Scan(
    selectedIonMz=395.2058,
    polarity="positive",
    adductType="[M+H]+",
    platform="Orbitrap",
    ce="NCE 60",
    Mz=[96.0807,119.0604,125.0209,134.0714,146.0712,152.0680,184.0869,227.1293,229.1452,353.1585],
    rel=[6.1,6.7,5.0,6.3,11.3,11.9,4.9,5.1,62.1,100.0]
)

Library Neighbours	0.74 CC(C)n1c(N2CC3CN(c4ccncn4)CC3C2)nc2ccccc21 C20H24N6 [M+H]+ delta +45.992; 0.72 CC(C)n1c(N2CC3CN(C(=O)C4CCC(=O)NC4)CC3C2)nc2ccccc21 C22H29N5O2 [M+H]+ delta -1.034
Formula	C20H25F3N4O
Precursor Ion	C20H26F3N4O+
Fragments	353.1585 C17H20F3N4O+, 229.1452 C13H17N4+, 227.1293 C13H15N4+, 152.0680 C6H9F3N+, 146.0712 C8H8N3+, 125.0209 C4H4F3O+, 119.0604 C7H7N2+, 96.0807 C6H10N+
Smiles	CC(C)n1c(N2CC3CN(C(=O)CCC(F)(F)F)CC3C2)nc2ccccc21
